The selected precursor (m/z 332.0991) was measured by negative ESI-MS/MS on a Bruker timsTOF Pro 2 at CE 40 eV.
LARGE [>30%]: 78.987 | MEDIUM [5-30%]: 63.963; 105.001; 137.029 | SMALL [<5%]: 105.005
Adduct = [M-H]-
Neutral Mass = 333.1069
Formula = C14H23NO4S2
Smiles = c1ccsc1C(NC(=O)CS(=O)(=O)CCOC)C(C)(C)C
